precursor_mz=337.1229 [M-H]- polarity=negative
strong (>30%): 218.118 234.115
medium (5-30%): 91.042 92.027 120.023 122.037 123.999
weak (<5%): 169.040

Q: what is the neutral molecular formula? C16H22N2O4S
Library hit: N-cyclopropyl-4-(2-methyl-1,4-oxazepane-4-carbonyl)benzene-1-sulfonamide
SMILES: N(C1CC1)S(=O)(=O)c1ccc(C(=O)N2CCCOC(C)C2)cc1
MS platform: Bruker timsTOF Pro 2
Which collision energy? 60 eV
Collision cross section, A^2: 184.8
